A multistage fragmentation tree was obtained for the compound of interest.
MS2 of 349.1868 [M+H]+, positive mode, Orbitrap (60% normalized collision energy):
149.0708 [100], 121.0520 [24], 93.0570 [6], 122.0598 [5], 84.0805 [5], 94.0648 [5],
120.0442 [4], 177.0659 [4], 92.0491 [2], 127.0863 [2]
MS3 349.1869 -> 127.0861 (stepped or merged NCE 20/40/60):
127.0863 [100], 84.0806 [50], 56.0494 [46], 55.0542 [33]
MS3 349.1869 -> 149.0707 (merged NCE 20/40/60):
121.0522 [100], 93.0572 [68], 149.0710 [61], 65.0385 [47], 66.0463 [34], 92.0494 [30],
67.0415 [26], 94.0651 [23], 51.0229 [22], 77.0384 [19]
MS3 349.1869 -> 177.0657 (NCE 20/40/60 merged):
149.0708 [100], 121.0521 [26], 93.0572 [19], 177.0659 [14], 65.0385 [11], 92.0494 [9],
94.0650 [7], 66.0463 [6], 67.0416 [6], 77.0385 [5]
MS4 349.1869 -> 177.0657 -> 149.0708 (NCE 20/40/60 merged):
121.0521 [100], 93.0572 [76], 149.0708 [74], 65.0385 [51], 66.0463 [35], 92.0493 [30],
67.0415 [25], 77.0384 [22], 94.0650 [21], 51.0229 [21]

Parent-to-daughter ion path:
C17H25N4O4+ -(C11H14N2O3)-> C6H11N2O+
C17H25N4O4+ -(C9H16N2O3)-> C8H9N2O+
C17H25N4O4+ -(C8H16N2O2)-> C9H9N2O2+ -(CO)-> C8H9N2O+
Question: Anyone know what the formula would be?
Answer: C17H24N4O4
Question: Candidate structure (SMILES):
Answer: O=C(Cn1nc(C2CC2)ccc1=O)NC1CCN(C(=O)OCC)CC1
